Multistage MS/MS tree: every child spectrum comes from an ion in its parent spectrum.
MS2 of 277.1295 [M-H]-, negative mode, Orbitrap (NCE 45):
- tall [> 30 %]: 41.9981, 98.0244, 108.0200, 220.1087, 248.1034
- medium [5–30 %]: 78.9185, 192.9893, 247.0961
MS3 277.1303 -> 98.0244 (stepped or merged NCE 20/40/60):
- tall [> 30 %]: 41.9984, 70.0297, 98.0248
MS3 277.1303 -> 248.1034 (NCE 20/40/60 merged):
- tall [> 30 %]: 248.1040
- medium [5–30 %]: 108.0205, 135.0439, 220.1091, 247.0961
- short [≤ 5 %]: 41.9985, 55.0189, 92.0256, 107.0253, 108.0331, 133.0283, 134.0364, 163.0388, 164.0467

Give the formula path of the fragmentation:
C13H17N4O3- -(C9H13N3O)-> C4H4NO2-
C13H17N4O3- -(CH3N)-> C12H14N3O3-
Which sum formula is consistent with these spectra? C13H18N4O3. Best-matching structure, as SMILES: O=C1CC(C(=O)Nc2cnn(CC3CCCO3)c2)CN1.
